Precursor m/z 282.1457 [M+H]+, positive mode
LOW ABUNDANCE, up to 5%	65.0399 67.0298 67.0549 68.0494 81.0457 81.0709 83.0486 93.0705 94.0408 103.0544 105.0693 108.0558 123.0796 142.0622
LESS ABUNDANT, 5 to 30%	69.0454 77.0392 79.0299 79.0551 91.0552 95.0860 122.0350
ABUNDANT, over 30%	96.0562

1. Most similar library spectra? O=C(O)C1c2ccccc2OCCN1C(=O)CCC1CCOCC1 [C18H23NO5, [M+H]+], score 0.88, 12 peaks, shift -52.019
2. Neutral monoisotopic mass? 281.1376
3. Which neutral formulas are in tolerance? C13H19N3O4 (+3.1 ppm), C11H24FN3S2 (-4.1 ppm), C8H20ClN7O2 (+6.1 ppm), C14H20FN3S (+7.9 ppm), C13H22ClF2NO (+9.3 ppm); 18 CHNOPSFCl formulas within 10 ppm
4. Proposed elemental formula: C13H19N3O4
5. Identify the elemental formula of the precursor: C13H20N3O4+
6. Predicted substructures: carboxylic acid, amide, pyrazole
7. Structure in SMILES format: O=C(O)Cn1ccc(NC(=O)CCC2CCOCC2)n1
8. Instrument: Bruker timsTOF Pro 2
9. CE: 60 eV
10. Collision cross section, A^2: 173.9
